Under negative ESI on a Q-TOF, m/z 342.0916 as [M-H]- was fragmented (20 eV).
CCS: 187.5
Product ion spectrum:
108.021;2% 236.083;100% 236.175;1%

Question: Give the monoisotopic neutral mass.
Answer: 343.0991
Question: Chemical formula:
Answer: C17H17N3O3S
Question: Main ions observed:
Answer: 236.083 C14H10N3O-
Question: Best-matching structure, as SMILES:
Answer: CS(=O)(=O)CCn1ccc(NC(=O)c2ccc3ccccc3c2)n1
